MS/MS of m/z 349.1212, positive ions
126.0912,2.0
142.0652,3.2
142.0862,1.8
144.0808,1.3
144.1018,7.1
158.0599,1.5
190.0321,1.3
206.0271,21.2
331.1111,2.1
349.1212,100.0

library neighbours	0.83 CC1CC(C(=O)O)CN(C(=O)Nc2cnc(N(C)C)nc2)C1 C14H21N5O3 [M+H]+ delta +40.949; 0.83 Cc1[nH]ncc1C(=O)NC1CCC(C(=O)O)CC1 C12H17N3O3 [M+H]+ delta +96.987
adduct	[M+H]+
formula	C17H20N2O4S
smiles	CCC1C(C(=O)O)CCN1S(=O)(=O)c1c(C)ccc2cccnc12
instrument	Orbitrap ID-X
collision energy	NCE 20%
